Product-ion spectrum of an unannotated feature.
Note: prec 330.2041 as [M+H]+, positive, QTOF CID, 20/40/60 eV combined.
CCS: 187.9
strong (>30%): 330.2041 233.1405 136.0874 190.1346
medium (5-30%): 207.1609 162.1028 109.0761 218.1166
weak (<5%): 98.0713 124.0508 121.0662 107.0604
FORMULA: C16H23N7O
SMILES: CCc1cc(N2CCC(NC(=O)Nc3cnn(C)c3)CC2)ncn1
NAME: 1-[1-(6-ethylpyrimidin-4-yl)piperidin-4-yl]-3-(1-methyl-1H-pyrazol-4-yl)urea
